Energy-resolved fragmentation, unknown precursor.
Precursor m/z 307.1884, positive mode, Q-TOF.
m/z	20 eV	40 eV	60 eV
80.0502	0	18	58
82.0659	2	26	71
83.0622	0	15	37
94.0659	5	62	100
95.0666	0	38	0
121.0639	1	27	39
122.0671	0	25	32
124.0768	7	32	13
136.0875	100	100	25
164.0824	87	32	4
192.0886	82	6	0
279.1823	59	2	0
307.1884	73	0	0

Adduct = [M+H]+
Formula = C14H22N6O2
Smiles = CC1=C(C(=O)NCC2CCCOC2)C(C)n2nnnc2N1C
